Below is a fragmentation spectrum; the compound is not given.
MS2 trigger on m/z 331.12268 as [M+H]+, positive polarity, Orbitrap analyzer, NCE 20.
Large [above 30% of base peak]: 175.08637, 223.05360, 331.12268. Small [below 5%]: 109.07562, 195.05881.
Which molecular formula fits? C16H18N4O2S
2D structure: Cc1nc2n(c(=O)c1C)C(CC(=O)NCc1ccccn1)CS2
